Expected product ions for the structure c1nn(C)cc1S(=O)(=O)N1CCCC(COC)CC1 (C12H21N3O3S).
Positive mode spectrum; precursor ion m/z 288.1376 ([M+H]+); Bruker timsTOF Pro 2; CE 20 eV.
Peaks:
over 30%: 256.112 [C11H18N3O2S+]. 5 to 30%: 111.105 [C7H13N+],145.008 [C4H5N2O2S+]. up to 5%: 110.097 [C7H12N+],188.050 [C6H10N3O2S+].
CCS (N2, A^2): 159.4
